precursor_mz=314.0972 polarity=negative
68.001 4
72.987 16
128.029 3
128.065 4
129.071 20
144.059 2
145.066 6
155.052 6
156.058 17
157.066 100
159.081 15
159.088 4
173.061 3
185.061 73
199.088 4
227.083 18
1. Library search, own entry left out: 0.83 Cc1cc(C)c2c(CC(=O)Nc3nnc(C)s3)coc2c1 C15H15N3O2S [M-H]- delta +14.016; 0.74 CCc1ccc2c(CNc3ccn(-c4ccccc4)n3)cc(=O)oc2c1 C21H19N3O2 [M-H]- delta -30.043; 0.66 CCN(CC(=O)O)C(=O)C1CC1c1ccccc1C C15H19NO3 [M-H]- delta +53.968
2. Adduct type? [M-H]-
3. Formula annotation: C16H17N3O2S
4. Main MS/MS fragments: 185.061 C12H9O2-; 157.066 C11H9O-; 129.071 C10H9-
5. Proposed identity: 2-(4,6-dimethyl-1-benzofuran-3-yl)-N-(5-ethyl-1,3,4-thiadiazol-2-yl)acetamide
6. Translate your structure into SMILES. CCc1nnc(NC(=O)Cc2coc3cc(C)cc(C)c23)s1
7. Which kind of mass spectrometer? Bruker timsTOF Pro 2
8. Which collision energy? 60 eV
9. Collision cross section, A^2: 180.9
